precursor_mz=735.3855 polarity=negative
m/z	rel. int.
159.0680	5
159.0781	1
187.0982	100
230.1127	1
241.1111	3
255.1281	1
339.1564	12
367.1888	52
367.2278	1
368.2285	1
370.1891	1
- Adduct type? [2M-H]-
- Chemical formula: C19H24N6O2
- Fragmentation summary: 367.1888 C19H23N6O2-; 339.1564 C17H19N6O2-; 159.0680 C8H7N4-
- Substructures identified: amide, pyridine
- Candidate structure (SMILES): CCCc1noc(CCCC(=O)Nc2ccc3nnc(C4CCC4)n3c2)n1
- Which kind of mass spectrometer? Bruker timsTOF Pro 2
- Energy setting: 60 eV
- CCS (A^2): 274.1
